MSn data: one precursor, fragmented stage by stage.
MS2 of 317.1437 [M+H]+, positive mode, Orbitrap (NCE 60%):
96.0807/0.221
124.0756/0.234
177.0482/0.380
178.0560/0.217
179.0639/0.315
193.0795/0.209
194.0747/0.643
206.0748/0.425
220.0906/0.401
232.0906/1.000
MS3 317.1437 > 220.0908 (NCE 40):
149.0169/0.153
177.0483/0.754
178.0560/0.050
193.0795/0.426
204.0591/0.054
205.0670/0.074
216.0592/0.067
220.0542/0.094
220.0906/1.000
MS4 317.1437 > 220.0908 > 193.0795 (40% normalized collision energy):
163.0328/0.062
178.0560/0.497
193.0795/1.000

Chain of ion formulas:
C16H21N4OS+ -(C5H7NO)-> C11H14N3S+ -(CHN)-> C10H13N2S+
- Provide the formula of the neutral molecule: C16H20N4OS
- Structure, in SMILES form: CCc1nc(N2CCN3C(=O)CCC3C2)c2scc(C)c2n1
